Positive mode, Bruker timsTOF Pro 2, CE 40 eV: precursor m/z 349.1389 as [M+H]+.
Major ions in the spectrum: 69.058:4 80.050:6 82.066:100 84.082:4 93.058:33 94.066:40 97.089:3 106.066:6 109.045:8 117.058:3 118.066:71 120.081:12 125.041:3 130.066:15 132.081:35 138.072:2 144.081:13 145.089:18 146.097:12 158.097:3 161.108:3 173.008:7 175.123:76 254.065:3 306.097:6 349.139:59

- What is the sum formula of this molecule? C18H21FN2O2S
- Resolved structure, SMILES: Cc1cccc(S(=O)(=O)N2CCC(Cc3cccnc3)CC2)c1F
